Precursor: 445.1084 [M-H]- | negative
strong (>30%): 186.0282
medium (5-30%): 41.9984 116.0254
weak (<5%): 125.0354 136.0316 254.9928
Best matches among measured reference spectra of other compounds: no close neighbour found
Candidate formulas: C23H11FN10 (+1.0 ppm), C22H15F5N4O (-2.1 ppm), C13H23F5N2O7S (+2.4 ppm); 158 CHNOPSFCl formulas within 5 ppm
Composition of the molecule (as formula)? C22H15F5N4O
Functional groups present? amide; benzene ring; pyridine; imidazole; trifluoromethyl; aryl fluoride
Predicted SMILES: O=C(NCc1ccc(F)cc1F)c1ccc(Cn2c(C(F)(F)F)nc3cccnc32)cc1
Give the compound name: N-[(2,4-DIFLUOROPHENYL)METHYL]-4-{[2-(TRIFLUOROMETHYL)-3H-IMIDAZO[4,5-B]PYRIDIN-3-YL]METHYL}BENZAMIDE
Instrument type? Orbitrap ID-X, MSn scans merged into one pseudo-MS2
Which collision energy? NCE 20/30/40/60 merged
